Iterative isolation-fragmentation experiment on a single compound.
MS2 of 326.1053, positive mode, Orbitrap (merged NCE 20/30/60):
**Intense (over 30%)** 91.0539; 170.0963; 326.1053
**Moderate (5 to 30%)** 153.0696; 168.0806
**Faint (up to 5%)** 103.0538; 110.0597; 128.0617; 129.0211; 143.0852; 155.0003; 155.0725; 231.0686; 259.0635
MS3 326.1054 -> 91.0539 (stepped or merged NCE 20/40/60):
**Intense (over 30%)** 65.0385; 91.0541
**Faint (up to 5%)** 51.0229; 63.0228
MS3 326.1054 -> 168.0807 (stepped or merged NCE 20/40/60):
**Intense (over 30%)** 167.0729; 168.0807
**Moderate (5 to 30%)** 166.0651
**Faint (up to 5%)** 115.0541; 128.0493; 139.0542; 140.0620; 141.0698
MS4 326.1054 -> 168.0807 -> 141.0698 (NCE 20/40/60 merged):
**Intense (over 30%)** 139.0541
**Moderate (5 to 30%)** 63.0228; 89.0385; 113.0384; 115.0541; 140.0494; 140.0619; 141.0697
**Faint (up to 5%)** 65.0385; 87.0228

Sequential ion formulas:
C18H17ClN3O+ -(C11H10ClN3O)-> C7H7+
C18H17ClN3O+ -(C6H7ClN2O)-> C12H10N+ -(CHN)-> C11H9+
Q: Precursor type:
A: [M+H]+
Q: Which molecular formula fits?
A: C18H16ClN3O
Q: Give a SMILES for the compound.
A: O=C(Nc1ccc(Cl)cn1)C(Cc1ccccc1)n1cccc1
